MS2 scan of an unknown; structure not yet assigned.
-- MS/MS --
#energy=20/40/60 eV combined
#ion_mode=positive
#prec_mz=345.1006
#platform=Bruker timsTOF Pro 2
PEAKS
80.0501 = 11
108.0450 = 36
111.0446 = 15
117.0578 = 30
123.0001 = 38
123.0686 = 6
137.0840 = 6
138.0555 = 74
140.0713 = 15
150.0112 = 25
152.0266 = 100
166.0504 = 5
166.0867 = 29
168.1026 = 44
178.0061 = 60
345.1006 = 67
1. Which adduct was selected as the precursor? [M+H]+
2. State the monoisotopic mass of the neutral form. 344.0928
3. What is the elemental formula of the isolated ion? C18H18ClN2O3+
4. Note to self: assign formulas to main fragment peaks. 178.0061 C9H5ClNO+; 168.1026 C9H14NO2+; 166.0867 C9H12NO2+; 152.0266 C8H7ClN+; 150.0112 C8H5ClN+; 138.0555 C7H8NO2+; 117.0578 C8H7N+; 108.0450 C6H6NO+
5. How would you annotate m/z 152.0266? C8H7ClN+
6. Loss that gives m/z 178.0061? C9H13NO2
7. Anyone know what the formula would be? C18H17ClN2O3
8. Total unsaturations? 11
9. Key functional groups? amide; methoxy; benzene ring; indole; aryl chloride
10. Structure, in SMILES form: CCOc1ccc(NC(=O)c2cc3ccc(Cl)cc3[nH]2)cc1OC
